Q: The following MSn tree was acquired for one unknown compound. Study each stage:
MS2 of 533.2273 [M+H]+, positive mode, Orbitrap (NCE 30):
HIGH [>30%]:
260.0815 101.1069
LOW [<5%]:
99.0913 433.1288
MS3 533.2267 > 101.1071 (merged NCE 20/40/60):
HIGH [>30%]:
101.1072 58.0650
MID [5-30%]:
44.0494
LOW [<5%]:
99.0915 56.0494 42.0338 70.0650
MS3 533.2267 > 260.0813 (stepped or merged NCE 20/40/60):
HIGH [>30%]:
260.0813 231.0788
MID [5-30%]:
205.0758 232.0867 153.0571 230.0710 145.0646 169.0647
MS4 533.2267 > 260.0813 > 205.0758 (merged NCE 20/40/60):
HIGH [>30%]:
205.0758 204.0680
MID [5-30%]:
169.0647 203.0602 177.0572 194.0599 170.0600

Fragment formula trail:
C29H28F3N6O+ -(C24H15F3N4O)-> C5H13N2+
C29H28F3N6O+ -(C13H18F3N3)-> C16H10N3O+ -(C2HNO)-> C14H9N2+
Formula	C29H27F3N6O
Name	Ponatinib
Smiles	Cc1ccc(C(=O)Nc2ccc(CN3CCN(C)CC3)c(C(F)(F)F)c2)cc1C#Cc1cnc2cccnn12
